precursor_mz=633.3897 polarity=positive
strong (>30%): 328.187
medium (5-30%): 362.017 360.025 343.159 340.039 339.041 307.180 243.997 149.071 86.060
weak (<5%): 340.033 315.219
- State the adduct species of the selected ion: [2M+Na]+
- Computed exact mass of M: 305.1991
- Elemental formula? C18H27NO3
- Parent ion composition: C36H54N2NaO6+
- Assign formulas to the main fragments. 328.187 C18H27NNaO3+, 86.060 C4H8NO+
- SMILES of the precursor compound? CC(c1ccccc1)C(C)(O)C(=O)NCC1CCC(C)(C)O1
- MS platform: Bruker timsTOF Pro 2
- Which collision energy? 20/40/60 eV combined
- CCS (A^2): 242.6
